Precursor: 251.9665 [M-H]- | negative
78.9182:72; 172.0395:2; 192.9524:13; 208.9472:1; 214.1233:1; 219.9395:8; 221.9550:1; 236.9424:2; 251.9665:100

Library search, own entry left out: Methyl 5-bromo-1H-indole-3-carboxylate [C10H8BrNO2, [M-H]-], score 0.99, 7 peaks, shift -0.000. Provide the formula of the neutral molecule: C10H8BrNO2. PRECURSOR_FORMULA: C10H7BrNO2-. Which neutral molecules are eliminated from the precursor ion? CH4O (methanol) to 219.9395. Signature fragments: 78.9182 = bromide. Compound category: Organoheterocyclic compounds / Indoles and derivatives. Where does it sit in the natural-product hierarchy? Alkaloids; Tryptophan alkaloids; Simple indole alkaloids. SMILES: O(C)C(=O)c1c[nH]c2cc(Br)ccc12. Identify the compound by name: Methyl 6-bromo-1H-indole-3-carboxylate. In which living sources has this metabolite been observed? Iotrochota purpurea. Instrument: Orbitrap ID-X. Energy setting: merged NCE 20/45/60.
